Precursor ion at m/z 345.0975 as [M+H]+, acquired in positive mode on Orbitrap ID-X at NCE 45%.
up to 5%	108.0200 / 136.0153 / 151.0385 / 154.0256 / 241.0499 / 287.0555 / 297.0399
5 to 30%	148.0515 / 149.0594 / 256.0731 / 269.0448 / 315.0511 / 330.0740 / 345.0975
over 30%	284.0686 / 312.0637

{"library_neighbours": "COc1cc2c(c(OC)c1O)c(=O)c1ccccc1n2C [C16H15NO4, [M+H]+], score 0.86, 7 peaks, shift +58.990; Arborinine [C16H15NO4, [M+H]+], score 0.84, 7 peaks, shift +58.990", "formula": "C18H16O7", "precursor_ion": "C18H17O7+", "fragments": "330.0740 C17H14O7+; 312.0637 C17H12O6+; 284.0686 C16H12O5+; 256.0731 C15H12O4+; 148.0515 C9H8O2+", "neutral_losses": "CH3 (a methyl radical) to 330.0740", "np_class": "Shikimates and Phenylpropanoids > Flavonoids", "groups": "phenol, methoxy, benzene ring", "smiles": "COc1ccc(-c2cc(=O)c3c(O)c(OC)c(OC)cc3o2)cc1O", "name": "Eupatorin", "main_family": "Asteraceae"}
